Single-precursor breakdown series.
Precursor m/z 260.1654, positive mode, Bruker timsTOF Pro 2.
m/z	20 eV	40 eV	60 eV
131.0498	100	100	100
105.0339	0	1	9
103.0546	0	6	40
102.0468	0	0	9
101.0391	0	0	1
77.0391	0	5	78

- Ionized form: [M+H]+
- Molecular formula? C16H21NO2
- Annotation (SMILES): CC(C)OC1CC(NCc2cc3ccccc3o2)C1
